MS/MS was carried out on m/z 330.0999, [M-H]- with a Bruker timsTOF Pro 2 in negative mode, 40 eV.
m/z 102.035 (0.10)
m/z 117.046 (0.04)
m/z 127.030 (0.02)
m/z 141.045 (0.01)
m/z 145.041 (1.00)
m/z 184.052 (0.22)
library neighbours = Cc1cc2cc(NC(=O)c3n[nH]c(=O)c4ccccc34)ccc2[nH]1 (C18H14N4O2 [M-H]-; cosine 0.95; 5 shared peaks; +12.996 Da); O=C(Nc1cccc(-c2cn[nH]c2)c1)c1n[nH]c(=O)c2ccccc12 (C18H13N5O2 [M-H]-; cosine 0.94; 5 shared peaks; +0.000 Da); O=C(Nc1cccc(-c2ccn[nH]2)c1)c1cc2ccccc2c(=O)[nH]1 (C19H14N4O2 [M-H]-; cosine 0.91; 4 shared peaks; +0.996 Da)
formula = C18H13N5O2
smiles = O=C(Nc1cccc(-c2ccn[nH]2)c1)c1n[nH]c(=O)c2ccccc12
name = 4-oxo-N-[3-(1H-pyrazol-5-yl)phenyl]-3,4-dihydrophthalazine-1-carboxamide
